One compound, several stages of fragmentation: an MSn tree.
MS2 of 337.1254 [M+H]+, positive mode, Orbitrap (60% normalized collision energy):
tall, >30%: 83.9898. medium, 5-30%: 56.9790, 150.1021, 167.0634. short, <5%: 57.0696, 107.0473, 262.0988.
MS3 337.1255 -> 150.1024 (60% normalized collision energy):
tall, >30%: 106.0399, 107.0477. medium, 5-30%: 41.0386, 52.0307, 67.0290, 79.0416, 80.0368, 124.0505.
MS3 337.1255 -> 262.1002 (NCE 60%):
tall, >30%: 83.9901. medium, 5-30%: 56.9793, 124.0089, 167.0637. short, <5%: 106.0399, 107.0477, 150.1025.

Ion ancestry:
C14H21N6S2+ -(C3H7S)-> C11H14N6S+
{"formula": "C14H20N6S2", "smiles": "CC(C)Cc1cc(-c2nn3c(CSC(C)C)nnc3s2)n[nH]1"}
